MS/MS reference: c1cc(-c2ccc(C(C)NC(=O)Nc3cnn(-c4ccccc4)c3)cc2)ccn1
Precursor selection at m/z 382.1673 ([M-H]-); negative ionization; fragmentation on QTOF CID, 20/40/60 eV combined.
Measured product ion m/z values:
strong (>30%): 158.072 223.088 154.066 131.061 382.168
medium (5-30%): 223.096
weak (<5%): 157.040 224.085
